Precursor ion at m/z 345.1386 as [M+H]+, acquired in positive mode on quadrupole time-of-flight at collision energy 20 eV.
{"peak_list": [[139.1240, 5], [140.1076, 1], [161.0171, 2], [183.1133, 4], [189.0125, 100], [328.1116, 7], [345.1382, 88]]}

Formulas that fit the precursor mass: C12H23F3N4S2 (-0.9 ppm), C11H26Cl2N6S (-1.0 ppm), C17H20N4O2S (+1.8 ppm), C15H22FN2O4P (+3.5 ppm), C11H23Cl2FN6O (+5.5 ppm); 72 CHNOPSFCl formulas within 10 ppm
Neutral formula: C17H20N4O2S
Which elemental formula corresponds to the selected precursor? C17H21N4O2S+
Annotate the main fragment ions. 328.1116 C17H18N3O2S+, 189.0125 C9H5N2OS+, 183.1133 C9H15N2O2+, 139.1240 C8H15N2+
Precursor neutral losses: H3N (ammonia) to 328.1116
Number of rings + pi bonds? 10
In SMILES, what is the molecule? C(=O)(c1cnc(-c2ccccn2)s1)N1CCCC(CCC(N)=O)C1
